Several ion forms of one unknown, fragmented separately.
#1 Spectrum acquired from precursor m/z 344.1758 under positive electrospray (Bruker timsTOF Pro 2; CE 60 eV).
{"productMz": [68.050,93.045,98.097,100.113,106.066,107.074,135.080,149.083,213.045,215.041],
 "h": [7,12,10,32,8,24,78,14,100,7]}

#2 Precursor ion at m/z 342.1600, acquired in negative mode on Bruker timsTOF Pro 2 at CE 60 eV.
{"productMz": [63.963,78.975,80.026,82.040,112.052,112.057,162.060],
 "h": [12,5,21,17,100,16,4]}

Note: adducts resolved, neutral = 343.1685 from 344.1758 as [M+H]+, 343.1673 from 342.1600 as [M-H]-.
- Composition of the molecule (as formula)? C14H25N5O3S
- Assigned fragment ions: from the [M+H]+ precursor, 213.045 C7H9N4O2S+; 149.083 C7H9N4+; 100.113 C6H14N+; 98.097 C6H12N+; 93.045 C5H5N2+
- Output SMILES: COCc1nc2n(n1)CCCC2NS(=O)(=O)N1CCCCCC1
